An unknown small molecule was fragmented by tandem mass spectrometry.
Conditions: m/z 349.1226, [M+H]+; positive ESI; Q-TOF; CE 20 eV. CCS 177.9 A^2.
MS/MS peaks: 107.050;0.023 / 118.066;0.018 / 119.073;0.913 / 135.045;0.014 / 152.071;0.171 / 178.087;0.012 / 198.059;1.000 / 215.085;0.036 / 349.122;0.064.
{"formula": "C17H20N2O4S", "name": "2-(2-hydroxyphenyl)-N-[1-(2-methanesulfonamidophenyl)ethyl]acetamide", "smiles": "CC(NC(=O)Cc1ccccc1O)c1ccccc1NS(C)(=O)=O"}
